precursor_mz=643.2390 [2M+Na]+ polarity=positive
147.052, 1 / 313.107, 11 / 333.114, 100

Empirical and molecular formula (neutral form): C14H16F2N4O2. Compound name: 2-[1-(difluoromethyl)-3,5-dimethyl-1H-pyrazol-4-yl]-N-(3-methoxypyridin-2-yl)acetamide. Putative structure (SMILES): COc1cccnc1NC(=O)Cc1c(C)nn(C(F)F)c1C. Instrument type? Bruker timsTOF Pro 2. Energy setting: 40 eV. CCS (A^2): 252.3.
